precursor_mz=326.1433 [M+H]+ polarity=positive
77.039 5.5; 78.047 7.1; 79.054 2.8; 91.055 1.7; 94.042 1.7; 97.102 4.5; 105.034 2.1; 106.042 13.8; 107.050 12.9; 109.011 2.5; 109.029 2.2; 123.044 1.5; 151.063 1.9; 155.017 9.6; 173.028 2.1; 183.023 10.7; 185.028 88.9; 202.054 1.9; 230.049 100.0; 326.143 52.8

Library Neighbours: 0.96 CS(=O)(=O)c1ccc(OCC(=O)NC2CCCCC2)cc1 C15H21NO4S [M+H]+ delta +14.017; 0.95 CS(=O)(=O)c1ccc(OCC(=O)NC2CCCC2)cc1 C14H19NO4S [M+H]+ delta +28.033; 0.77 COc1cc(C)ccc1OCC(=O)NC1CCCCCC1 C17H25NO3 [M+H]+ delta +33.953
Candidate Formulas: C16H23NO4S (+3.8 ppm), C19H20ClN3 (+4.5 ppm), C11H24ClN5O2S (+6.5 ppm), C13H25ClFN3OS (-9.4 ppm); 36 CHNOPSFCl formulas within 10 ppm
Formula: C16H23NO4S
Fragments: 230.049 C9H12NO4S+; 185.028 C8H9O3S+; 106.042 C7H6O+
Diagnostic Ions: 77.039 = phenyl
Rdbe: 6
Groups: amide; sulfone; benzene ring
Smiles: CS(=O)(=O)c1ccc(OCC(=O)NC2CCCCCC2)cc1
Instrument: Bruker timsTOF Pro 2
Collision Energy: stepped 20/40/60 eV
